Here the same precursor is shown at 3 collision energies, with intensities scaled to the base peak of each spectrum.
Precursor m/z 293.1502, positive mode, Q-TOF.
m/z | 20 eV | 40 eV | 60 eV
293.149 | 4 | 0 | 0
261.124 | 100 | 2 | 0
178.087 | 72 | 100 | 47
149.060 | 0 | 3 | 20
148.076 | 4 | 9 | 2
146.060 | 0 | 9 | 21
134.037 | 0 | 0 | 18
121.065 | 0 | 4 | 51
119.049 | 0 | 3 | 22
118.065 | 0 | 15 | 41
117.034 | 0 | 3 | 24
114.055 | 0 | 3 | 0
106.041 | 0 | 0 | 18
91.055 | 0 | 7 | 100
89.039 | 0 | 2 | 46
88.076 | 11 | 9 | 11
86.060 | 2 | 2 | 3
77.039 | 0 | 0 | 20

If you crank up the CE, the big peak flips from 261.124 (C14H17N2O3+) to 91.055 (C7H7+).
{"adduct": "[M+H]+", "formula": "C15H20N2O4", "smiles": "C1CN(C(=O)CNc2cc(C(=O)OC)ccc2C)CCO1"}
